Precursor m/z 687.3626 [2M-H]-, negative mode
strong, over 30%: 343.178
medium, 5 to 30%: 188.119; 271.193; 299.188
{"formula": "C18H24N4O3", "smiles": "N(C(=O)c1cc(C(C)C)nc2c1c(C)nn2C)C1(C(=O)O)CCCC1", "instrument": "Bruker timsTOF Pro 2", "collision_energy": "40 eV", "ccs": "262.1"}
